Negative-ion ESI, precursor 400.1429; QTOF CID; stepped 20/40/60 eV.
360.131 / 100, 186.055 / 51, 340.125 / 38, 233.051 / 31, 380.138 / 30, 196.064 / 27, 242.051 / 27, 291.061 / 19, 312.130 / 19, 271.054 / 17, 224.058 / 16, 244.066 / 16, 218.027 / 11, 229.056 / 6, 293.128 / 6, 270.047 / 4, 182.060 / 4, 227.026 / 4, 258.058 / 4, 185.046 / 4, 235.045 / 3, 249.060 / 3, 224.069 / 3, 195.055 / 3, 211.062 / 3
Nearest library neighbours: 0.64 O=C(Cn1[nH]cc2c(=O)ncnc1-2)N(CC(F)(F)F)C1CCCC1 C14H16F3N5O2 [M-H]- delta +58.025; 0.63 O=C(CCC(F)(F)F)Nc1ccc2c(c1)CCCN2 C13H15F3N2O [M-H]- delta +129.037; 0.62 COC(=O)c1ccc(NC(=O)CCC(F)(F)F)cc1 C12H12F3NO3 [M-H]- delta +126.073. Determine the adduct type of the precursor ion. [M-H]-. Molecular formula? C17H22F3N5OS. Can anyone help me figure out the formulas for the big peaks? 380.138 C17H20F2N5OS-; 360.131 C17H19FN5OS-; 340.125 C17H18N5OS-; 242.051 C11H8N5S-; 233.051 C10H9N4OS-. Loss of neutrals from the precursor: FH (hydrogen fluoride) to 380.138. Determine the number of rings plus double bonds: 8. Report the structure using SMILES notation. CSc1nc2nc(C)c(CC(=O)N(CC(F)(F)F)C(C)C3CC3)c(C)n2n1.
